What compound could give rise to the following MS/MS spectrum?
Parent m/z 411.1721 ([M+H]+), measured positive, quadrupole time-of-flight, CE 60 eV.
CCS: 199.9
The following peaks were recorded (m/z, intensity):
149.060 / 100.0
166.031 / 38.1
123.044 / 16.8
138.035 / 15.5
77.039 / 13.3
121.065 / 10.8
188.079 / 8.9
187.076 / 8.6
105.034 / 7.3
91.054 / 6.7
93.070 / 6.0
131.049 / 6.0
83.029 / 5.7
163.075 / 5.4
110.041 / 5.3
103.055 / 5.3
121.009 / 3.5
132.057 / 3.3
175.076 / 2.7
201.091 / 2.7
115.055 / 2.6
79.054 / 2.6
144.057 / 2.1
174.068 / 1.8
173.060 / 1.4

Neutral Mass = 410.1642
Precursor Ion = C23H24FN2O4+
Fragments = 166.031 C8H5FNO2+; 138.035 C7H5FNO+; 123.044 C7H7O2+
Formula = C23H23FN2O4
Smiles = C12(CCCC1)CN(C(=O)c1cc(C(N)=O)ccc1F)Cc1cc3c(cc12)OCCO3
